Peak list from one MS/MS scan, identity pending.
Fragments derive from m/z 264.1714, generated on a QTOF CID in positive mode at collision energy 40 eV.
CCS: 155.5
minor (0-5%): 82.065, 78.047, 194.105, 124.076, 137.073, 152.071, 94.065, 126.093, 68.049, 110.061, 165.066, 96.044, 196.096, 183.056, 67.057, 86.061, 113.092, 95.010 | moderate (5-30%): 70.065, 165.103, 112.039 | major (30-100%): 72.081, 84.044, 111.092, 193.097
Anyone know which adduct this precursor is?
[M+H]+
Monoisotopic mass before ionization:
263.1634
State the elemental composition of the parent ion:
C14H22N3O2+
Do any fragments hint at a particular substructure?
70.065 = pyrrolinium (proline/pyrrolidine immonium)
Top-ranked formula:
C14H21N3O2
Does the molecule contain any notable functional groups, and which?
amide; lactam; nitrile
Enter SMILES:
CC(C)N1CC(C(=O)N(CCC#N)C2CC2)CC1=O
Chemical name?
N-(2-cyanoethyl)-N-cyclopropyl-5-oxo-1-(propan-2-yl)pyrrolidine-3-carboxamide
